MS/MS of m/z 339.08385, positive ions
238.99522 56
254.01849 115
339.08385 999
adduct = [M+Na]+
neutral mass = 316.0947
candidate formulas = C17H16O6 (-0.2 ppm), C13H12F4N4O (-0.3 ppm), C10H19ClF2N4OS (+3.2 ppm), C9H14FN8O2P (-4.8 ppm); 34 CHNOPSFCl formulas within 5 ppm
formula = C17H16O6
fragments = 254.01849 C12H7NaO5+; 238.99522 C11H4NaO5+
class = Phenylpropanoids and polyketides > Coumarins and derivatives > Furanocoumarins
np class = Shikimates and Phenylpropanoids / Coumarins / Furocoumarins
smiles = C=C(C)C(O)COc1c2ccoc2c(OC)c2oc(=O)ccc12
name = Apaensin
instrument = Orbitrap ID-X, MSn scans merged into one pseudo-MS2
collision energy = merged NCE 20/30/40/60
